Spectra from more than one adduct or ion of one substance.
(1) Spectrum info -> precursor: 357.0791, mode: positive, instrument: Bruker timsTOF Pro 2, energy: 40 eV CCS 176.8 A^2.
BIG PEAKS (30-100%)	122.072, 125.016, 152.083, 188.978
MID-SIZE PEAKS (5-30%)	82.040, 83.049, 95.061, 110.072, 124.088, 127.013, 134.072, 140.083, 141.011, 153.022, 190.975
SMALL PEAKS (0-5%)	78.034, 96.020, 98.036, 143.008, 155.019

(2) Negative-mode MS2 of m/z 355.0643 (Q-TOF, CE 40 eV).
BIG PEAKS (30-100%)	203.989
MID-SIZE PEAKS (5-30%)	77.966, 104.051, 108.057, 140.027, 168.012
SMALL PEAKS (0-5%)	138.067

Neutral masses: 356.0718 from 357.0791 as [M+H]+, 356.0716 from 355.0643 as [M-H]-.
Which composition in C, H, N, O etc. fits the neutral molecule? C14H17ClN4O3S
Top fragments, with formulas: from the [M+H]+ precursor, 188.978 C7H6ClO2S+, 140.083 C6H10N3O+, 134.072 C7H8N3+, 124.088 C6H10N3+, 122.072 C6H8N3+
Deduced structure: c1(Cl)cc(C)ccc1S(=O)(=O)NCC1CCOC1c1ncn[nH]1
